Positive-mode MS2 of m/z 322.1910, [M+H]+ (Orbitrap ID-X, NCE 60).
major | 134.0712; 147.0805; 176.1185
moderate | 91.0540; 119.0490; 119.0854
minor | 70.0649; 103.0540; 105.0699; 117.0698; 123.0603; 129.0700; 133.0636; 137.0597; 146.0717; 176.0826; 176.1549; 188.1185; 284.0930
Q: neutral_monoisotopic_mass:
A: 321.1841
Q: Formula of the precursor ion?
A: C20H24N3O+
Q: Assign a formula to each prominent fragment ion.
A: 176.1185 C10H14N3+; 147.0805 C10H11O+; 134.0712 C7H8N3+
Q: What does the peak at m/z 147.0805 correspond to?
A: C10H11O+
Q: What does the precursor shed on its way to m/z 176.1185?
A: C10H10O
Q: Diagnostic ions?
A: 91.0540 = benzyl/tropylium
Q: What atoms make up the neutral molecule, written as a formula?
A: C20H23N3O
Q: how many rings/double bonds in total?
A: 11
Q: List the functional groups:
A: phenol; aniline nitrogen; benzene ring; imidazole
Q: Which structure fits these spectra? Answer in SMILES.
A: C(CC)n1c(NCc2cccc(CC=C)c2O)nc2ccccc21
